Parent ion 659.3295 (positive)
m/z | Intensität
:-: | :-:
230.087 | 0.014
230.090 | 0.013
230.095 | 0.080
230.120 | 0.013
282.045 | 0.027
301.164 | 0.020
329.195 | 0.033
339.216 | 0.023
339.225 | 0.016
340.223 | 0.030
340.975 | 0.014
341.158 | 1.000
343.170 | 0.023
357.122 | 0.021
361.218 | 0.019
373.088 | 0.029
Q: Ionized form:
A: [2M+Na]+
Q: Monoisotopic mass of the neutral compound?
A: 318.1692
Q: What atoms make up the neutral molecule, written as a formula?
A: C16H22N4O3
Q: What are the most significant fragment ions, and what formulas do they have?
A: 341.158 C16H22N4NaO3+
Q: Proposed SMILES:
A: O=C(O)C1CCCCN1C(=O)C1CCN(c2cnccn2)CC1
Q: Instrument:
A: Bruker timsTOF Pro 2
Q: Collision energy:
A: 40 eV
Q: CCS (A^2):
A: 247.0
